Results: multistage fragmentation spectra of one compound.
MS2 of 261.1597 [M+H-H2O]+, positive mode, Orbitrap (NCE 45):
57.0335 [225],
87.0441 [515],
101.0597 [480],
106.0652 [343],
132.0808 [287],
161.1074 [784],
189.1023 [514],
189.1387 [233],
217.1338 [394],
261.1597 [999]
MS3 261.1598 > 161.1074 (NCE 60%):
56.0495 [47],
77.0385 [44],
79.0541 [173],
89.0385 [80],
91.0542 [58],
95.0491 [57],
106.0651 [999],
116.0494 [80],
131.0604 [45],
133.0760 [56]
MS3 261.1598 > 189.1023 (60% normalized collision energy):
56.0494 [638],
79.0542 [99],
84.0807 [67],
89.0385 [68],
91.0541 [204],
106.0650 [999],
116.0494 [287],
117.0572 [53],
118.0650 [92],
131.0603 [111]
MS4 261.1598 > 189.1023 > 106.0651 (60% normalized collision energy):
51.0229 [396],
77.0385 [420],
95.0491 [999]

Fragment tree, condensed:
C15H21N2O2+ -(C5H8O2)-> C10H13N2+
C15H21N2O2+ -(C4H8O)-> C11H13N2O+ -(C4H5NO)-> C7H8N+
Formula: C15H22N2O3
Smiles: CCNCc1ccccc1NC(=O)C1OCCOC1C
